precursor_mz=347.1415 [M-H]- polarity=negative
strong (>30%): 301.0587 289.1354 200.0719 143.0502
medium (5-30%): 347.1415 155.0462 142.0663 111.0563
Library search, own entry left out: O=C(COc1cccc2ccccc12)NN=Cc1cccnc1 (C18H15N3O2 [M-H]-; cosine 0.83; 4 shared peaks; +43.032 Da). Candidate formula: C21H20N2O3. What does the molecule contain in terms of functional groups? amide, benzene ring. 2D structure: CCOc1cccc(C=NNC(=O)COc2ccc3ccccc3c2)c1. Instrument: Orbitrap ID-X. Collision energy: NCE 20%.
